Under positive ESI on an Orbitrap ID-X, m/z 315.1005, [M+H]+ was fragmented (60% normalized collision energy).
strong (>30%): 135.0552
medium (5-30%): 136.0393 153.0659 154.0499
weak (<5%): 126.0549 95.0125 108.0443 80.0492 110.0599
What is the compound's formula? C13H18N2O5S. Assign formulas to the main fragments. 153.0659 C7H9N2O2+, 136.0393 C7H6NO2+, 135.0552 C7H7N2O+, 108.0443 C6H6NO+. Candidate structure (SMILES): Cn1cc(C(=O)NS(=O)(=O)CC2CCCCO2)ccc1=O.
